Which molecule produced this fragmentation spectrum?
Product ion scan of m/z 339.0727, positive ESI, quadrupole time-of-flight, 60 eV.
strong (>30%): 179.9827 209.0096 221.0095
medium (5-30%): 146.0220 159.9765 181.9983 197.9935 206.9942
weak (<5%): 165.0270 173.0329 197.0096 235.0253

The [M+H]+ assignment implies a neutral mass of 339.0727 - 1.0073 = 338.0654 Da.
formula_candidates=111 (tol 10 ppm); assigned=C13H14ClF3N2O3; error=+2.7 ppm; rdbe=6
Reading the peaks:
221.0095 C8H5ClF3N2+, loss of C5H10O3
209.0096 C7H5ClF3N2+, loss of C6H10O3
206.9942 C7H3ClF3N2+, loss of C6H12O3
181.9983 C6H4ClF3N+, loss of C7H11NO3
179.9827 C6H2ClF3N+, loss of C7H13NO3
159.9765 C6HClF2N+, loss of C7H14FNO3
146.0220 C6H3F3N+, loss of C7H12ClNO3
Assign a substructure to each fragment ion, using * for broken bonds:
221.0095 *CN(C*)c1ncc(C(F)(F)F)cc1Cl
181.9983 *c1ncc(C(F)(F)F)cc1Cl
179.9827 *c1ncc(C(F)(F)F)cc1Cl
146.0220 *c1cc(C(F)(F)F)cnc1*
The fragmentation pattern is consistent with COC(=O)C1CN(c2ncc(C(F)(F)F)cc2Cl)CC(C)O1, formula C13H14ClF3N2O3.
This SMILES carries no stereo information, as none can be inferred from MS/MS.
